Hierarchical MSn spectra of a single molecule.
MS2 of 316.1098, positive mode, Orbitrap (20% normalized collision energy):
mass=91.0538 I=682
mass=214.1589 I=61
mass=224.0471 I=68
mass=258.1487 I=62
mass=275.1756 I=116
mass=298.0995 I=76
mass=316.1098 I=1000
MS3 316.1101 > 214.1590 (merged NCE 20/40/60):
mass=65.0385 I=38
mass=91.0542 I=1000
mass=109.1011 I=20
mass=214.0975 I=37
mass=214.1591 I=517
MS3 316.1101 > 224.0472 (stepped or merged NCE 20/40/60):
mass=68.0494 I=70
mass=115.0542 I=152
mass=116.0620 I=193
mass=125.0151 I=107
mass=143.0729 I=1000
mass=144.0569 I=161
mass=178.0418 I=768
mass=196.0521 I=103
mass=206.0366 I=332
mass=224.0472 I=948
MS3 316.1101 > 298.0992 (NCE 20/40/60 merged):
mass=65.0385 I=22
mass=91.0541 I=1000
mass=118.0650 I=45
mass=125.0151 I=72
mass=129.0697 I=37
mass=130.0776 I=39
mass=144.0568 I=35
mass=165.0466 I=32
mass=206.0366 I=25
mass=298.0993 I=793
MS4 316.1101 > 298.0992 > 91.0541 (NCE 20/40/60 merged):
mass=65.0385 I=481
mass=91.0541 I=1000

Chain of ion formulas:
C18H19ClNO2+ -(C7H8)-> C11H11ClNO2+
C18H19ClNO2+ -(H2O)-> C18H17ClNO+ -(C11H10ClNO)-> C7H7+
Question: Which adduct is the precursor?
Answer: [M+H]+
Question: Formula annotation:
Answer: C18H18ClNO2
Question: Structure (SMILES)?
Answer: O=C(O)C1CN(Cc2ccccc2)CC1c1ccc(Cl)cc1
